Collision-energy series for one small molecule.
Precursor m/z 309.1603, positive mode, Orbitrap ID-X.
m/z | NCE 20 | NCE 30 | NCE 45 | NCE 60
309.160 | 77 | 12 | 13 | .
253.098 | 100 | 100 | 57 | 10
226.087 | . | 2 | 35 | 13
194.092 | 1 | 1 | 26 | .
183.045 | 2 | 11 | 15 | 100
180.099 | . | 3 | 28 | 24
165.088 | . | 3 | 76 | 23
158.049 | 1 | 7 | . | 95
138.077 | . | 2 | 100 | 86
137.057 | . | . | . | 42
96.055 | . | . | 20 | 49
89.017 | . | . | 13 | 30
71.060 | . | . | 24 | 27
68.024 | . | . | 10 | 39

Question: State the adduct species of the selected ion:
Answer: [M+H]+
Question: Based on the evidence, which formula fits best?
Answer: C12H20N8S
Question: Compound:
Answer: N2-TERT-BUTYL-N4-ETHYL-6-[3-(METHYLSULFANYL)-1H-1,2,4-TRIAZOL-1-YL]-1,3,5-TRIAZINE-2,4-DIAMINE
Question: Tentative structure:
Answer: S(C)c1ncn(-c2nc(NCC)nc(NC(C)(C)C)n2)n1
